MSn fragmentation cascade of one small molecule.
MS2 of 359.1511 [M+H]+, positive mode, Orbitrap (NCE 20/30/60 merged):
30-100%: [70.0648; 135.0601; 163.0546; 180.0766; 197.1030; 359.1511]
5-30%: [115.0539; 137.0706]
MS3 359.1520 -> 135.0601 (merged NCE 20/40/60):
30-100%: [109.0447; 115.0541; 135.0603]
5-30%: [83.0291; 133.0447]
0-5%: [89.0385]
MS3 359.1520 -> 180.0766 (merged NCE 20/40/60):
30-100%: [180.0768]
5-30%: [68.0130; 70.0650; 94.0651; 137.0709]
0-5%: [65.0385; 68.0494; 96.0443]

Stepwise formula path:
C18H20FN4O3+ -(C9H12N4O3)-> C9H8F+
C18H20FN4O3+ -(C10H10FNO)-> C8H10N3O2+
FORMULA	C18H19FN4O3
NAME	N-[(3S)-1-(2,6-dioxo-1,2,3,6-tetrahydropyrimidin-4-yl)pyrrolidin-3-yl]-4-(2-fluorophenyl)but-3-enamide
SMILES	[nH]1c(N2CCC(NC(=O)CC=Cc3ccccc3F)C2)cc(=O)[nH]c1=O
